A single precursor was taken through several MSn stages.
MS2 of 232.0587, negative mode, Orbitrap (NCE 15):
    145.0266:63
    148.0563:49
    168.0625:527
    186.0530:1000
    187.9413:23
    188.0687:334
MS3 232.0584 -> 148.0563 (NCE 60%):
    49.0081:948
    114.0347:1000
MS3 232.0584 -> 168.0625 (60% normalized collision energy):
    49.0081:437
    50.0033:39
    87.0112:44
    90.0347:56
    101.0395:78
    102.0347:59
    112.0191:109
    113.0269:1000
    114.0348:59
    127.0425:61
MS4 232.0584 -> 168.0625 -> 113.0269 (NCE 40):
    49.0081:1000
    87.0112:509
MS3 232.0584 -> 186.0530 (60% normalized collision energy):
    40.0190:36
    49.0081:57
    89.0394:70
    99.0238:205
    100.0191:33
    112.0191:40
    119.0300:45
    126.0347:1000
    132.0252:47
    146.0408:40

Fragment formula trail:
C10H9F3NO2- -(CH2F2O2)-> C9H7FN-
C10H9F3NO2- -(CHFO2)-> C9H8F2N- -(CH5F2)-> C8H3N-
C10H9F3NO2- -(CH2O2)-> C9H7F3N-
Adduct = [M-H]-
Formula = C10H10F3NO2
Smiles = CNC(C(=O)O)c1ccc(C(F)(F)F)cc1
